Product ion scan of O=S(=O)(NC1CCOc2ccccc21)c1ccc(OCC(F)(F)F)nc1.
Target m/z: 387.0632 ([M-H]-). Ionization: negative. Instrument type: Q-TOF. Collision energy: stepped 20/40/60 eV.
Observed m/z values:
[
mz=76.019 int=5 = C5H2N-
mz=99.006 int=9 = C2H2F3O-
mz=118.030 int=6 = C7H4NO-
mz=176.033 int=52 = C7H5F3NO-
mz=239.995 int=55 = C7H5F3NO3S-
mz=295.070 int=8
mz=359.033 int=42 = C14H10F3N2O4S-
mz=387.063 int=100 = C16H14F3N2O4S-
]
Collision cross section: 184.6
